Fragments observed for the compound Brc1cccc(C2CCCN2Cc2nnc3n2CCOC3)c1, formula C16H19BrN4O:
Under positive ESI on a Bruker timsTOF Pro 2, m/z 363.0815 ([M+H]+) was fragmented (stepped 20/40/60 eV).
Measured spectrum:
68.0487 (3, C4H6N+), 115.0542 (15, C9H7+), 128.0630 (5, C10H8+), 129.0705 (45, C10H9+), 130.0779 (100, C10H10+), 142.0773 (8, C11H10+), 168.9626 (10), 169.9704 (3), 209.0006 (8), 238.0236 (73, C11H13BrN+), 240.0262 (14), 363.0821 (17, C16H20BrN4O+)
